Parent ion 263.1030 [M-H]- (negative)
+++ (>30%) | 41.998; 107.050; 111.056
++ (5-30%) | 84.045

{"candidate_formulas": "C11H18F2N2OS (-1.9 ppm), C8H16F4N2O3 (+2.2 ppm), C14H17FN2S (+2.4 ppm), C13H16N2O4 (-2.8 ppm), C13H22ClFS (-4.5 ppm); 9 CHNOPSFCl formulas within 5 ppm", "formula": "C13H16N2O4", "diagnostic_ions": "41.998 = cyanate", "groups": "carboxylic acid, carbamate, benzene ring", "smiles": "O=C(O)C1CCCN(C(=O)OCc2ccccc2)N1", "instrument": "Orbitrap ID-X", "collision_energy": "NCE 30"}
